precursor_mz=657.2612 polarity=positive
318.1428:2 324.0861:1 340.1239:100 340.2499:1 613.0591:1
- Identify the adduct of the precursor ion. [2M+Na]+
- Elemental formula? C14H18F3N3O2
- MS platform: Bruker timsTOF Pro 2
- CE: 20 eV
- Collision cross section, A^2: 225.4
